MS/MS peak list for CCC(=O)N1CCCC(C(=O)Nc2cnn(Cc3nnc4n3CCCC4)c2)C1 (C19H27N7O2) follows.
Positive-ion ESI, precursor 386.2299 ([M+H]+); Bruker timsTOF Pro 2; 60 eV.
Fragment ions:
strong (>30%): 136.0878
medium (5-30%): 82.0659 219.1360
weak (<5%): 84.0811 93.0577 112.0765 124.0875
CCS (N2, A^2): 190.3
